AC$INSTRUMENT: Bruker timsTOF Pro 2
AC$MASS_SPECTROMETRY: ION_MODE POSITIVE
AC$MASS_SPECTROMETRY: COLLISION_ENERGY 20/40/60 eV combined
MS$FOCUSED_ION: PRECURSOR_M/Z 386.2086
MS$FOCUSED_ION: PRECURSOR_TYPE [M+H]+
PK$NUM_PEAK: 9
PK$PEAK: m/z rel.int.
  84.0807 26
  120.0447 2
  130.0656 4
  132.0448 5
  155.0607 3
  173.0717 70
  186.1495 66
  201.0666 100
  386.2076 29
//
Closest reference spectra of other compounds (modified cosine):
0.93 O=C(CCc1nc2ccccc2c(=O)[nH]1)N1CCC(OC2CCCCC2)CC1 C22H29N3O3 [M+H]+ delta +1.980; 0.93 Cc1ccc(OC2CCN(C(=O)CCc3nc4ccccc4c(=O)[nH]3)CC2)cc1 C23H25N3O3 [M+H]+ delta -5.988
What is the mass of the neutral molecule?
385.2002
Which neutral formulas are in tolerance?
C14H27N9O2S (+1.2 ppm), C21H27N3O4 (+3.0 ppm), C13H32ClN7O2S (-3.5 ppm), C13H31N5O6S (+4.7 ppm), C13H26F3N7O3 (-9.3 ppm); 60 CHNOPSFCl formulas within 10 ppm
Candidate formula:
C21H27N3O4
Precursor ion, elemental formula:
C21H28N3O4+
Which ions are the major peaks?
201.0666 C11H9N2O2+; 186.1495 C10H20NO2+; 173.0717 C10H9N2O+
Any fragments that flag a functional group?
84.0807 = tetrahydropyridinium (piperidine type)
Elucidated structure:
O=C(CCc1nc2ccccc2c(=O)[nH]1)N1CCC(OCC2CCCO2)CC1
